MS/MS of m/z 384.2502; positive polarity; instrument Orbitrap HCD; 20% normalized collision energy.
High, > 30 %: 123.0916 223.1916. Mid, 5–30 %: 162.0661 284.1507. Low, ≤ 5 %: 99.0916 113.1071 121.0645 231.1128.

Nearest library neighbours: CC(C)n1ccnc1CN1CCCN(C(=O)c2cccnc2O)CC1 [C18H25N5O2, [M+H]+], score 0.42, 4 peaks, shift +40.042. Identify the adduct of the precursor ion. [M+H]+. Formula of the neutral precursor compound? C20H29N7O. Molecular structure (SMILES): CCCn1cc(CN2CCCN(C(=O)Nc3ccc(C4CC4)nn3)CC2)cn1.
